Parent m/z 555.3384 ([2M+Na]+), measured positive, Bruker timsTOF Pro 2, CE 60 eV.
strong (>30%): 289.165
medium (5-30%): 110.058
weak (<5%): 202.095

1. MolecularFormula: C13H22N4O2
2. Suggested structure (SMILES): CC(C)CCn1ccc(NC(=O)N2CCC(O)C2)n1
